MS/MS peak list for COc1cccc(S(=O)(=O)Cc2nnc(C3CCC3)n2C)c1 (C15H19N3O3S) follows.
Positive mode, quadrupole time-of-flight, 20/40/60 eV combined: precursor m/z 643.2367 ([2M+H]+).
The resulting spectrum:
LARGE at m/z 151.1108, 322.1222 [C15H20N3O3S+].
SMALL at m/z 122.0742, 136.0878 [C7H10N3+], 166.0984.
CCS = 247.2
